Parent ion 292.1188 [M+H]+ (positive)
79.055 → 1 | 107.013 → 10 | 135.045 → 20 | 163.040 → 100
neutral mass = 291.1107
formula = C15H17NO5
fragments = 163.040 C9H7O3+; 135.045 C8H7O2+; 107.013 C6H3O2+
smiles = C1CCC(NC(=O)c2ccc3c(c2)OCCO3)C1C(=O)O
instrument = Bruker timsTOF Pro 2
collision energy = 40 eV
ccs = 165.8
